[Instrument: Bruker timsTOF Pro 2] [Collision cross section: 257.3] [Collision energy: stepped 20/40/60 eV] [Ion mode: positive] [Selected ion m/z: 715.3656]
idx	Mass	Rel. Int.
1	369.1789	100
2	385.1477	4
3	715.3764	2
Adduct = [2M+Na]+
Formula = C19H26N2O4
Fragments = 369.1789 C19H26N2NaO4+
